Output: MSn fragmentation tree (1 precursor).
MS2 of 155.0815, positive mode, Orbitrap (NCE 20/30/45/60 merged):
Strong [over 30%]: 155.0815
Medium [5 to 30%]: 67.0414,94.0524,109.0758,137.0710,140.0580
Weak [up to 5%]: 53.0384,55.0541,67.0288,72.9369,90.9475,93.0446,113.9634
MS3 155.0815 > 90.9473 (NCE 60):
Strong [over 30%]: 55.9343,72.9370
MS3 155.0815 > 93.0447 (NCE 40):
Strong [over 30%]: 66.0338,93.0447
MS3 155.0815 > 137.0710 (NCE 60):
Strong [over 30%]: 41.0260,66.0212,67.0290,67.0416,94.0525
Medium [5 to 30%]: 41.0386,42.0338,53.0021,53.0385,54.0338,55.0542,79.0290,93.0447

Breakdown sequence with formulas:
C7H11N2O2+ -(C2H6O2)-> C5H5N2+
C7H11N2O2+ -(H2O)-> C7H9N2O+
1. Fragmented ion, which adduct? [M+H]+
2. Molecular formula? C7H10N2O2
3. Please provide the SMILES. CC(C)c1cc(C(=O)O)n[nH]1
